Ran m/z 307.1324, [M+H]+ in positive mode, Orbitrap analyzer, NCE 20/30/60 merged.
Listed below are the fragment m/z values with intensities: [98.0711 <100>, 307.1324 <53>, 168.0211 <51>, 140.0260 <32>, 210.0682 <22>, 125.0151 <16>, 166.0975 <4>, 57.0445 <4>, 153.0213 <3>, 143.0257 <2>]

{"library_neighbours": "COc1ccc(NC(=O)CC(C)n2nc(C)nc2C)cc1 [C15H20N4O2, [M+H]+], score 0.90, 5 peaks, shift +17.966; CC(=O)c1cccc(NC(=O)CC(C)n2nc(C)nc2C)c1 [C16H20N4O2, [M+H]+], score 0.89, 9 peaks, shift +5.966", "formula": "C15H19ClN4O", "diagnostic_ions": "125.0151 = chlorobenzyl", "smiles": "Cc1nc(C)n(C(C)CC(=O)Nc2cc(Cl)ccc2C)n1", "name": "N-(5-chloro-2-methylphenyl)-3-(3,5-dimethyl-1H-1,2,4-triazol-1-yl)butanamide"}
